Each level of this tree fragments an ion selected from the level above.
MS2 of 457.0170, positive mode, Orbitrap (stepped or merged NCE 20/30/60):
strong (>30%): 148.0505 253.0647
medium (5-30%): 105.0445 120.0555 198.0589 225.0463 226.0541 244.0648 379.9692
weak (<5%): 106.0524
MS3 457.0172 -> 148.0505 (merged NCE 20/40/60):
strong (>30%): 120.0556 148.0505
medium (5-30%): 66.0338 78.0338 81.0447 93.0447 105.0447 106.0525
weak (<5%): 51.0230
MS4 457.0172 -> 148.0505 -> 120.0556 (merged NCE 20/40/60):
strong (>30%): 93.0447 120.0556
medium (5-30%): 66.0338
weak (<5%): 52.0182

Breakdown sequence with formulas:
C16H15FIN4O3+ -(C9H9FINO2)-> C7H6N3O+ -(CO)-> C6H6N3+
Question: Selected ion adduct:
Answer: [M+H]+
Question: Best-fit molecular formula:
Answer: C16H14FIN4O3
Question: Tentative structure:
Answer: O=C(NOCCO)c1ccc2cncn2c1Nc1ccc(I)cc1F
